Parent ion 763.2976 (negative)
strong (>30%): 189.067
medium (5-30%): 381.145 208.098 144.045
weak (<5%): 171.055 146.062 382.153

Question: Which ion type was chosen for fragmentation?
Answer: [2M-H]-
Question: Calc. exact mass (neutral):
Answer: 382.1529
Question: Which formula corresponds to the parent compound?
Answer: C21H22N2O5
Question: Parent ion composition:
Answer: C42H43N4O10-
Question: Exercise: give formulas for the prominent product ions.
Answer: 381.145 C21H21N2O5-; 208.098 C11H14NO3-; 189.067 C10H9N2O2-
Question: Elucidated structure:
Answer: COc1cccc(C(C)(CC(=O)O)NC(=O)CN2Cc3ccccc3C2=O)c1
Question: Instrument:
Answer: Bruker timsTOF Pro 2
Question: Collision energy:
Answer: 60 eV
Question: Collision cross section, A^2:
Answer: 262.0
